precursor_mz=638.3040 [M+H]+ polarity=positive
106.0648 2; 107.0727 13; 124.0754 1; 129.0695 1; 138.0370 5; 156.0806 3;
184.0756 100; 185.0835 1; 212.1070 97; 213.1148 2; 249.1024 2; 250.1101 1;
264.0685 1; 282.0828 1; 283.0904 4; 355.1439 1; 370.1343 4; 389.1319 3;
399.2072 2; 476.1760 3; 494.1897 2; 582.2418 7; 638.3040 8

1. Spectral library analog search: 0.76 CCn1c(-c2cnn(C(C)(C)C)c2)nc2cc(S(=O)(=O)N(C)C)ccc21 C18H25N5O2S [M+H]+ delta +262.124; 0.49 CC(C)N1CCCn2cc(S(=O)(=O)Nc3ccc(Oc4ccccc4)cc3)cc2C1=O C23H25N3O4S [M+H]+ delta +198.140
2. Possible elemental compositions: C38H43N3O4S (-1.1 ppm), C30H48Cl2F3N5S (+1.2 ppm), C29H46ClF2N3O8 (+4.0 ppm), C26H44ClF3N9O2P (-4.5 ppm); 264 CHNOPSFCl formulas within 5 ppm
3. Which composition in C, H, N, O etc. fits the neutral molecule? C38H43N3O4S
4. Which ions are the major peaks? 212.1070 C14H14NO+, 184.0756 C12H10NO+, 107.0727 C7H9N+
5. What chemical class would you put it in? Phenylpyridines
6. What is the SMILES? CCOc1ccc(-c2ccc(Cn3c(CC(C)(C)C(=O)O)c(SC(C)(C)C)c4cc(OCc5ccc(C)cn5)ccc43)cc2)cn1
7. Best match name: Fiboflapon
8. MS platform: Orbitrap ID-X
9. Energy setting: NCE 20/30/60 merged
